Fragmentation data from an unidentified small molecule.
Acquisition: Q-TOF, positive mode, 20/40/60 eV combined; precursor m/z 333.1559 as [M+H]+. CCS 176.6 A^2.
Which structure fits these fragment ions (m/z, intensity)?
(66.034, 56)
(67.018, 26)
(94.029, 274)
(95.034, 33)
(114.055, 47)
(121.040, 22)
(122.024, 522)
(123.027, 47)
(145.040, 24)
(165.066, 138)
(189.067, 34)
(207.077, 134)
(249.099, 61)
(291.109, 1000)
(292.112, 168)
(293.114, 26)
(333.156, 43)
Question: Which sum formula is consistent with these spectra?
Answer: C16H20N4O4
Question: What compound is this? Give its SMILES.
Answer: Cc1nnc(C2CN(C(=O)c3ccnc(OC(C)C)c3)CCO2)o1
